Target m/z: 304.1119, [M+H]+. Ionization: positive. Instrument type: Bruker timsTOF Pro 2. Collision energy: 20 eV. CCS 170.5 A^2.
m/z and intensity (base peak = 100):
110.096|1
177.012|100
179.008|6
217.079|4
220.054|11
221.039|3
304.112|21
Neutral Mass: 303.1041
Candidate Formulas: C15H17N3O2S (+1.6 ppm), C11H23ClFNO3S (-8.2 ppm), C15H14FN3O3 (+8.9 ppm); 45 CHNOPSFCl formulas within 10 ppm
Formula: C15H17N3O2S
Groups: amide; thiophene; pyrazole
Smiles: O=C(c1ccc(-c2cc[nH]n2)s1)N1CCOCC2(CC2)C1
